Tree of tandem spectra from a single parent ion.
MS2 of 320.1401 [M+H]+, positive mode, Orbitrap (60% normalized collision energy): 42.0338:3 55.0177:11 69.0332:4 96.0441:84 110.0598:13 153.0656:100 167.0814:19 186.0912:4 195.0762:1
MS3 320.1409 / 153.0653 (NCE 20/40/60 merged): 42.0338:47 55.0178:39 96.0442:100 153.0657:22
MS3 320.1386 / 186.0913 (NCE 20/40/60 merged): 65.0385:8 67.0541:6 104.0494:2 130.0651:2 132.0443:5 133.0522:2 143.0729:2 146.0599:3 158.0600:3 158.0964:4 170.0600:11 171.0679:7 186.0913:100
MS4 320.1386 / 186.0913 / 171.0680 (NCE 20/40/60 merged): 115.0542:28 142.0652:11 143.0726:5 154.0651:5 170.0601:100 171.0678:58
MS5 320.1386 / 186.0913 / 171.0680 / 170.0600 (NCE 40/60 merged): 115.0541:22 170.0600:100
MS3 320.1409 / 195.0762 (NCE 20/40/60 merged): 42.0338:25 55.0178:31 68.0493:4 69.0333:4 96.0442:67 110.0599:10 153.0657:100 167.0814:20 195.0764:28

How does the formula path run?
C16H19FN3O3+, minus C9H10FNO gives C7H9N2O2+
C16H19FN3O3+, minus C7H8FN gives C9H11N2O3+
1. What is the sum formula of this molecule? C16H18FN3O3
2. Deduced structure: Cc1ccc(NC(=O)CCc2c(C)[nH]c(=O)n(C)c2=O)cc1F
